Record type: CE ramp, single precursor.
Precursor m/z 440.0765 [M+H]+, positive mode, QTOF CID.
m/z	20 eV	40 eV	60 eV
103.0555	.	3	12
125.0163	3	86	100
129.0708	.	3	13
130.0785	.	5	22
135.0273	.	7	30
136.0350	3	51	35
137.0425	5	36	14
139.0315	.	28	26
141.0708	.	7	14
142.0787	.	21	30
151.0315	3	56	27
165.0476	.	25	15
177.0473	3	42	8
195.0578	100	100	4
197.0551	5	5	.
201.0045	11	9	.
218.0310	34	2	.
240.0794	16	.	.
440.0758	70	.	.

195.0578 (C11H12ClO+) is most intense at low collision energy but is overtaken by 125.0163 (C7H6Cl+) at high collision energy.
Q: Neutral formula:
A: C20H22ClNO4S2
Q: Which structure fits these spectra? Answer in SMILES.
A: CC1CC(NC(=O)C2(c3ccccc3Cl)CCOCC2)c2ccsc2S1(=O)=O
